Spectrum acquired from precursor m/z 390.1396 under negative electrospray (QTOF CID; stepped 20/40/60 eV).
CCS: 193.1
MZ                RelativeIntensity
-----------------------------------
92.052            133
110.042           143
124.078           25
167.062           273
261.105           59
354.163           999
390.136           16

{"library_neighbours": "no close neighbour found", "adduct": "[M+Cl]-", "formula": "C20H22FN3O2", "precursor_ion": "C20H22ClFN3O2-", "smiles": "O=C(CN1CCC(C(=O)Nc2ccccc2)CC1)Nc1ccc(F)cc1"}
